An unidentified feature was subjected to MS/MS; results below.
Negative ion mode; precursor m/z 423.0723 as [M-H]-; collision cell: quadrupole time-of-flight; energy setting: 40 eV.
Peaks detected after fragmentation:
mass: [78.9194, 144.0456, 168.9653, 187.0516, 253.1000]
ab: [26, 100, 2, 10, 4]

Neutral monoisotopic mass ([M-H]-): 423.0723 + 1.0073 = 424.0796 Da
Allowing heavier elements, C22H21BrN2O2 fits at +2.2 ppm (RDBE 13).
Product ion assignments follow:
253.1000 C15H13N2O2-, loss of C7H7Br
187.0516 C10H7N2O2-, loss of C12H13Br
144.0456 C9H6NO-, loss of C13H14BrNO
78.9194 Br-, loss of C22H20N2O2; bromide
Annotated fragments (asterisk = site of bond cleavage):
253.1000 *C(CC1CC1)NC(=O)c1cc2ccccc2c(=O)[nH]1
187.0516 *NC(=O)c1cc2ccccc2c(=O)[nH]1
144.0456 *c1cc2ccccc2c(=O)[nH]1
Answer: C22H21BrN2O2, O=C(NC(Cc1cccc(Br)c1)CC1CC1)c1cc2ccccc2c(=O)[nH]1
